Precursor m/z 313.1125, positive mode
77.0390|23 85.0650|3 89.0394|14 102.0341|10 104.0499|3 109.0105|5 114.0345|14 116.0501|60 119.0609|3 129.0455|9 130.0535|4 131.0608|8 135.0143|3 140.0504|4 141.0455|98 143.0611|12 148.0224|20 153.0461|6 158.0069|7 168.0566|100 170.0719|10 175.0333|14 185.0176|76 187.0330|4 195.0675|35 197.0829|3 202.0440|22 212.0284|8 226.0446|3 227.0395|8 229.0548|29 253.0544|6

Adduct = [M+H]+
Formula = C16H16N4OS
Fragments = 253.0544 C13H9N4S+, 229.0548 C11H9N4S+, 227.0395 C11H7N4S+, 226.0446 C12H8N3S+, 212.0284 C11H6N3S+, 202.0440 C10H8N3S+, 195.0675 C11H7N4+, 77.0390 C6H5+
Smiles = c1cccc(-n2ncc3c(SCC4CCCO4)ncnc32)c1
Instrument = Bruker timsTOF Pro 2
Collision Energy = 60 eV
Ccs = 171.9
